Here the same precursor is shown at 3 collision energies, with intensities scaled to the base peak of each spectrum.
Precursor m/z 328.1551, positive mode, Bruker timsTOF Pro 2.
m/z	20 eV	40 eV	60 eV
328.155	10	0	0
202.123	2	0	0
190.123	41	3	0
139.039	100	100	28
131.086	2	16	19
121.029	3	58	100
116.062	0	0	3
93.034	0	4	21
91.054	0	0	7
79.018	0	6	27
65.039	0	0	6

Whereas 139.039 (C7H7O3+) is the most intense fragment under gentle conditions, 121.029 (C7H5O2+) prevails under harsh ones.
ADDUCT	[M+H]+
FRAGMENTS	190.123 C12H16NO+; 139.039 C7H7O3+; 131.086 C10H11+; 121.029 C7H5O2+; 93.034 C6H5O+; 79.018 C5H3O+
FORMULA	C19H21NO4
SMILES	Cc1oc(CN(C)C(=O)Cc2ccc3c(c2)CCC3)cc1C(=O)O
NAME	5-{[2-(2,3-dihydro-1H-inden-5-yl)-N-methylacetamido]methyl}-2-methylfuran-3-carboxylic acid
